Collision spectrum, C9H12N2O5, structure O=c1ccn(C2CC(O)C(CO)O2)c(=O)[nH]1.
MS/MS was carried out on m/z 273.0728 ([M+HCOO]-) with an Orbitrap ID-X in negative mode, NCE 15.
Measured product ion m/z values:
Mz:41.998 y:4 ann:CNO-
Mz:44.998 y:23
Mz:184.061 y:6 ann:C8H10NO4-
Mz:227.067 y:100 ann:C9H11N2O5-
